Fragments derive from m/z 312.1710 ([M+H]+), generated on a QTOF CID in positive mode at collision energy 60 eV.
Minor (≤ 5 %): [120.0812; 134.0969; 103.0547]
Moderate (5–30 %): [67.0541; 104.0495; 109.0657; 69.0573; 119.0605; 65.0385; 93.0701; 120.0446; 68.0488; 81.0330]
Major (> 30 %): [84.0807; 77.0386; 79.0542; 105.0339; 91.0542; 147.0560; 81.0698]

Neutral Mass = 311.1634
Precursor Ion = C18H22N3O2+
Fragments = 84.0807 C5H10N+, 79.0542 C6H7+, 77.0386 C6H5+
Diagnostic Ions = 77.0386 = phenyl
Formula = C18H21N3O2
Rdbe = 10
Groups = secondary amine, benzene ring
Smiles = c1ccc(-c2nnc(CNC3C4CCOC4C34CCC4)o2)cc1
